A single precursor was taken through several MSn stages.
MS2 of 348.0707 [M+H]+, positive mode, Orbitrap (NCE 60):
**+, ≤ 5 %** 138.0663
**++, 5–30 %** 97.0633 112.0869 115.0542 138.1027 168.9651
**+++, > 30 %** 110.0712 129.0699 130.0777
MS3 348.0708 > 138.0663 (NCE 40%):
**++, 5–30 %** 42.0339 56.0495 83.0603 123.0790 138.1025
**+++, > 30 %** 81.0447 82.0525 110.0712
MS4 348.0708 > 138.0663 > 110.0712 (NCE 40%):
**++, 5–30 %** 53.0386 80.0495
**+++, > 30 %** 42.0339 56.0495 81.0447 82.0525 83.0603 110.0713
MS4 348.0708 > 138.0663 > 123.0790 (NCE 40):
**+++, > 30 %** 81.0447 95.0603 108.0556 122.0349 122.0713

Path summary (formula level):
C16H19BrN3O+ -(C10H11Br)-> C6H8N3O+ -(CO)-> C5H8N3+
Formula: C16H18BrN3O
Smiles: C(c1ccccc1Br)C1(C(=O)N(C)c2ccn(C)n2)CC1
